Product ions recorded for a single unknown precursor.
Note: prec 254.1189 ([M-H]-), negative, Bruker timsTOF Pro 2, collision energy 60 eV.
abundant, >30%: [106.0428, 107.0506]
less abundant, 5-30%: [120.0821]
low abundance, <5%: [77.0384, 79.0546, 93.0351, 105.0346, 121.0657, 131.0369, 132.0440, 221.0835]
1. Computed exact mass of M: 255.1259
2. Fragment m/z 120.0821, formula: C8H10N-
3. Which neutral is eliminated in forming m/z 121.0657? C8H7NO
4. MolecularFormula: C16H17NO2
5. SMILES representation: Cc1ccc(NC(=O)c2cccc(C)c2O)c(C)c1
